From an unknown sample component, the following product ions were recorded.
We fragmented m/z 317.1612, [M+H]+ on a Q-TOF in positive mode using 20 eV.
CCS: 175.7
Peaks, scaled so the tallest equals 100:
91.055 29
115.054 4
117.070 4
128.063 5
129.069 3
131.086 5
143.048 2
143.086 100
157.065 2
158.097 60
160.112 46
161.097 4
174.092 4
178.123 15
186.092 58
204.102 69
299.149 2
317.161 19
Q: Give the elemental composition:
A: C16H20N4O3
Q: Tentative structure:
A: Cc1nonc1CNC(=O)N1CCC(CO)(c2ccccc2)C1
